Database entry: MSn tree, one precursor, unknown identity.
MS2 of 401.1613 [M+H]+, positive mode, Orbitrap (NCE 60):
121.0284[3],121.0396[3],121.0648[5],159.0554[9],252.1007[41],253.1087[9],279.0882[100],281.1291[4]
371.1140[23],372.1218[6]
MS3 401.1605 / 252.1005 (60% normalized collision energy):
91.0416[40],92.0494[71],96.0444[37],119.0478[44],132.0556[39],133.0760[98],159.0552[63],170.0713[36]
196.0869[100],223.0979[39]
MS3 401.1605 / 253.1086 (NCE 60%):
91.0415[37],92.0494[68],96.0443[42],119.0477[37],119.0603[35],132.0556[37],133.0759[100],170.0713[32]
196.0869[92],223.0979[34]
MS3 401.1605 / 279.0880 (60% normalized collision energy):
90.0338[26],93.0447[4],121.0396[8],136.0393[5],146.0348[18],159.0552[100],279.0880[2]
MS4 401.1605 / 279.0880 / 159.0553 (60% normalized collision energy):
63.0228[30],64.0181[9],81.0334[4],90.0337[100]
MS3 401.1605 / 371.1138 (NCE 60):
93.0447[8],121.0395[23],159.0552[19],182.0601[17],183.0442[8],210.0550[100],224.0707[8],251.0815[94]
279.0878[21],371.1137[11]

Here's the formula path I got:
C23H21N4O3+, minus C9H9O2 gives C14H12N4O+
C23H21N4O3+, minus C9H8O2 gives C14H13N4O+
C23H21N4O3+, minus C8H10O gives C15H11N4O2+
C23H21N4O3+, minus C2H6 gives C21H15N4O3+
FORMULA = C23H20N4O3
SMILES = CCOc1ccccc1C(=O)Nc1ccc(-n2c(C)nc3ncccc3c2=O)cc1
